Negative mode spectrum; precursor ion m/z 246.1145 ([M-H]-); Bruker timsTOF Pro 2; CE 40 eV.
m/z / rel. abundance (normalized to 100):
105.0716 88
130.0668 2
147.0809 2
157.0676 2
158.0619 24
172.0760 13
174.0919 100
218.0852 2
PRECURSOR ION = C14H16NO3-
FRAGMENTS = 174.0919 C11H12NO-, 172.0760 C11H10NO-, 158.0619 C10H8NO-, 105.0716 C8H9-
NEUTRAL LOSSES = C3H6O2 (C3H6O2 (methyl acetate or propionic acid)) to 172.0760; C4H8O2 (C4H8O2) to 158.0619
FORMULA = C14H17NO3
RDBE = 7
GROUPS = carboxylic acid; amide; benzene ring
SMILES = Cc1cccc(C(=O)NC2(C(=O)O)CCC2)c1C
